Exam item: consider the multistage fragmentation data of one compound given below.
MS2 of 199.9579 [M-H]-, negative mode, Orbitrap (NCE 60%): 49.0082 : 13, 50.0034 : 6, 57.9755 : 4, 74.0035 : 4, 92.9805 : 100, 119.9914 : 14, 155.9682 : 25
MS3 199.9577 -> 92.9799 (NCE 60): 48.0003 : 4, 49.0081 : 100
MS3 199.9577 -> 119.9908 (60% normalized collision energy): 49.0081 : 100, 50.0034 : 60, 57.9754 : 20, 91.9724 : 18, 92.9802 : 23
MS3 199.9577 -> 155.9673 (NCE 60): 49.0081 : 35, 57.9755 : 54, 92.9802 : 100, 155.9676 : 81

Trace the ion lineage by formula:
C7H3ClNO2S- -(CHClO2)-> C6H2NS-
C7H3ClNO2S- -(CO2)-> C6H3ClNS-
Molecular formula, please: C7H4ClNO2S
Structural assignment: O=C(O)c1cc2cc(Cl)sc2[nH]1
